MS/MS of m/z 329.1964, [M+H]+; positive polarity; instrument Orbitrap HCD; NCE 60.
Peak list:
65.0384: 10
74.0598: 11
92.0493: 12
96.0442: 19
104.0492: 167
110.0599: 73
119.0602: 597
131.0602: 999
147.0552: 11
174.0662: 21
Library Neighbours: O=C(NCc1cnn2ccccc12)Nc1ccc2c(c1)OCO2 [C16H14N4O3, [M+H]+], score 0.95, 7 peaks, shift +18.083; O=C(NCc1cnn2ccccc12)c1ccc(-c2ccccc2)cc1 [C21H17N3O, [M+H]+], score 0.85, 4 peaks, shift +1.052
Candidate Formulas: C11H21FN10O (+2.3 ppm), C15H30F2O3S (+2.3 ppm), C18H24N4O2 (-2.4 ppm); 16 CHNOPSFCl formulas within 5 ppm
Formula: C18H24N4O2
Precursor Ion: C18H25N4O2+
Rdbe: 9
Smiles: O=C(NCc1cnn2ccccc12)NC1CCOC2(CCCC2)C1
